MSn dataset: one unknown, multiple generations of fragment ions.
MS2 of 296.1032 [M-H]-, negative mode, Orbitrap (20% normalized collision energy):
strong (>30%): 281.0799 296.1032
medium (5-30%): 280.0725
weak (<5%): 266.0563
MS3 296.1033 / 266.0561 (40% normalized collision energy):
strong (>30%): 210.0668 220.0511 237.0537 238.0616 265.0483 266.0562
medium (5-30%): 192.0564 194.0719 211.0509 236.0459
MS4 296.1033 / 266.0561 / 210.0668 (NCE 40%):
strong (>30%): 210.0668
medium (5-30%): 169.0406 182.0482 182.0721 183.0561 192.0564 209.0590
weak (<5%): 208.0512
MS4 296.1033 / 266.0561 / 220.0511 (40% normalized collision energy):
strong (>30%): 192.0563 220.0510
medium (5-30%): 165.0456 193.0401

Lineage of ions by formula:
C16H14N3O3-, minus C2H6 gives C14H8N3O3-, minus C2O2 gives C12H8N3O-
C16H14N3O3-, minus C2H6 gives C14H8N3O3-, minus CH2O2 gives C13H6N3O-
Q: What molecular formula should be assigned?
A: C16H15N3O3
Q: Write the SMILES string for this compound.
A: COc1cc2ncnc(Nc3cccc(O)c3)c2cc1OC
Q: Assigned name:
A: whi-p180
